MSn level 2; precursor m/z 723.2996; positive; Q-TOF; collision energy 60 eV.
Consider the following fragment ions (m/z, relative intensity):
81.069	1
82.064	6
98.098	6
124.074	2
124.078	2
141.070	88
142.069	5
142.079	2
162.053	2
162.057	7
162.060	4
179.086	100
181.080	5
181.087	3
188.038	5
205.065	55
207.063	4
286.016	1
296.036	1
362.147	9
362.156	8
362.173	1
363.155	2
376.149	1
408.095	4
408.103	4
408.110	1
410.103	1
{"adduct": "[2M+H]+", "neutral_mass": "361.1460", "formula": "C18H23N3O3S", "groups": "sulfonamide; urea; benzene ring; piperidine", "smiles": "NS(=O)(=O)CC1CCN(C(=O)NCc2ccc3ccccc3c2)CC1"}
